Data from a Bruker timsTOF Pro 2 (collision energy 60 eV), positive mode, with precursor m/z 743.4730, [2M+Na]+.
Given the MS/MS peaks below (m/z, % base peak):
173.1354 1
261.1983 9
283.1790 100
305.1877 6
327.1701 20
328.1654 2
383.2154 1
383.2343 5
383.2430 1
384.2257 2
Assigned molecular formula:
C21H32N2O3
Compound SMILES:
Cc1cccc(CC(=O)N2CC(C)C(C)(CNC(=O)OC(C)(C)C)C2)c1
Compound:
tert-butyl N-{[(3R,4S)-3,4-dimethyl-1-[2-(3-methylphenyl)acetyl]pyrrolidin-3-yl]methyl}carbamate
